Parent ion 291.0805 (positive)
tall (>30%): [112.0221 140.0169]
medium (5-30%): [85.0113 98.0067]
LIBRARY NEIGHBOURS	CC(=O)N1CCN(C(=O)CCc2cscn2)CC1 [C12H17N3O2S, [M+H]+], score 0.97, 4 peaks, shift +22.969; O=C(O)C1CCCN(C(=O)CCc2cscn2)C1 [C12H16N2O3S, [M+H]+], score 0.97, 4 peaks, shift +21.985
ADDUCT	[M+H]+
NEUTRAL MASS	290.0725
FORMULA	C14H14N2O3S
NAME	2-methyl-4-[3-(1,3-thiazol-4-yl)propanamido]benzoic acid
SMILES	Cc1cc(NC(=O)CCc2cscn2)ccc1C(=O)O
INSTRUMENT	Bruker timsTOF Pro 2
COLLISION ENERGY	40 eV
CCS	172.3
